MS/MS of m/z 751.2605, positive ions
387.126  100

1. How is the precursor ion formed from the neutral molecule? [2M+Na]+
2. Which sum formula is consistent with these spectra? C20H20N4OS
3. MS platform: Bruker timsTOF Pro 2
4. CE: stepped 20/40/60 eV
5. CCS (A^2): 261.4
